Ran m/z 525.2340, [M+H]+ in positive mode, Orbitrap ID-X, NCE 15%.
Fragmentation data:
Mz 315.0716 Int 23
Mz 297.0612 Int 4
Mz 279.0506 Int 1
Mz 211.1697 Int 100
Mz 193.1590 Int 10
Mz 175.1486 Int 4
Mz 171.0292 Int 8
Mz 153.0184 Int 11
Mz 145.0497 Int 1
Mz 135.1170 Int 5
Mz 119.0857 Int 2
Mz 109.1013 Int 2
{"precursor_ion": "C26H37O11+", "fragments": "315.0716 C13H15O9+; 211.1697 C13H23O2+; 193.1590 C13H21O+; 171.0292 C7H7O5+; 153.0184 C7H5O4+", "formula": "C26H36O11", "class": "Lipids and lipid-like molecules > Fatty Acyls > Fatty acyl glycosides", "smiles": "CC1=CC(=O)CC(C)(C)C1CCC(C)OC1OC(COC(=O)c2cc(O)c(O)c(O)c2)C(O)C(O)C1O"}
